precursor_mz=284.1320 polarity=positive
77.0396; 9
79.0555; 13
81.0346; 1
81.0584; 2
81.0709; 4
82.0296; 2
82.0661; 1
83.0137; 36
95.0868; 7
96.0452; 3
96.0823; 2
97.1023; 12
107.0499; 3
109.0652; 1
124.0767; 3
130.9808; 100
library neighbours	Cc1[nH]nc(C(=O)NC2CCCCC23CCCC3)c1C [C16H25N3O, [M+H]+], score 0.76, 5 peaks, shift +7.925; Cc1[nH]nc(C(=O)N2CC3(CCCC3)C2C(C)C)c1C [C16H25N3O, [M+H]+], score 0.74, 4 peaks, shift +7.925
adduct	[M+H]+
formula	C14H21NO3S
fragments	130.9808 C4H3O3S+, 97.1023 C7H13+, 79.0555 C6H7+
smiles	C=CCN(CC1CCCCC1)S(=O)(=O)c1ccco1
instrument	Bruker timsTOF Pro 2
collision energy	40 eV
ccs	160.3
